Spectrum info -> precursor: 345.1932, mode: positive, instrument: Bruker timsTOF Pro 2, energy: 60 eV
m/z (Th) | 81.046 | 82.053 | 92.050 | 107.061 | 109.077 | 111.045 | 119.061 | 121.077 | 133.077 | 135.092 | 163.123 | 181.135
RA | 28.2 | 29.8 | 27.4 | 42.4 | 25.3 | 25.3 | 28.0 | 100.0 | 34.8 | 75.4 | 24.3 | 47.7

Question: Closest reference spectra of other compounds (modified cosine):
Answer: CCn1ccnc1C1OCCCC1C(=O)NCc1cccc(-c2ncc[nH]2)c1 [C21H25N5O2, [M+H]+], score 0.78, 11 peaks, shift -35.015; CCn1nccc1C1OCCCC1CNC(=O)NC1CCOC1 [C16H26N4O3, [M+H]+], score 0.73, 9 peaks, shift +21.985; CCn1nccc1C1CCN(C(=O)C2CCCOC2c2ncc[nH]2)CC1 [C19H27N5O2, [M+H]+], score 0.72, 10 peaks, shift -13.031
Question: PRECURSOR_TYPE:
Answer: [M+H]+
Question: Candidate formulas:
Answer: C18H24N4O3 (+3.1 ppm), C12H25N8O2P (+6.1 ppm), C15H30F2O4S (+7.7 ppm), C15H26ClFN6 (-9.4 ppm); 41 CHNOPSFCl formulas within 10 ppm
Question: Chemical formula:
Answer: C18H24N4O3
Question: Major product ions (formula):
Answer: 181.135 C10H17N2O+, 135.092 C8H11N2+, 133.077 C8H9N2+, 121.077 C7H9N2+, 119.061 C7H7N2+, 107.061 C6H7N2+, 82.053 C4H6N2+, 81.046 C4H5N2+
Question: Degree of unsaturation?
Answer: 9
Question: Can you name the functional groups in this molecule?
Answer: amide, methoxy, pyridine, imidazole
Question: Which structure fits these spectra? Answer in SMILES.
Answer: CCn1ccnc1C1OCCCC1C(=O)NCc1ccncc1OC
Question: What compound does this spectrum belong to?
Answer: rac-(2R,3R)-2-(1-ethyl-1H-imidazol-2-yl)-N-[(3-methoxypyridin-4-yl)methyl]oxane-3-carboxamide
